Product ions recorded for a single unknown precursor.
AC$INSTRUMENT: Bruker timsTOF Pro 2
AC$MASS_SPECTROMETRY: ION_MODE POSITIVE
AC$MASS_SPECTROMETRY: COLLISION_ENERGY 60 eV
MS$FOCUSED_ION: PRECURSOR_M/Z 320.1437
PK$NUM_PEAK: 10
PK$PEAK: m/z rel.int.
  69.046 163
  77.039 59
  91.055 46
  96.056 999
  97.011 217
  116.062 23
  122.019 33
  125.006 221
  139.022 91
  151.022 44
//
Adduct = [M+H]+
Formula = C16H21N3O2S
Smiles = O=S(=O)(Cc1cnn(C)n1)c1ccc(C2CCCCC2)cc1
